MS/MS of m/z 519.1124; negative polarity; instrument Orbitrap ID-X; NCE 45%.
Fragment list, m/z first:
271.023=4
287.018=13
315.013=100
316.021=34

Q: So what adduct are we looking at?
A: [M-H]-
Q: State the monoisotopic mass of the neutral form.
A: 520.1217
Q: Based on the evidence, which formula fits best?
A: C24H24O13
Q: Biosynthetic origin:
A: Shikimates and Phenylpropanoids / Flavonoids / Flavonols
Q: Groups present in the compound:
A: ester; phenol; alcohol; methoxy; benzene ring
Q: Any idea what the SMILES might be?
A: COc1c(O)cc(-c2oc3cc(O)cc(O)c3c(=O)c2OC2OC(C)C(OC(C)=O)C(O)C2O)cc1O
Q: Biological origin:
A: Syzygium cumini
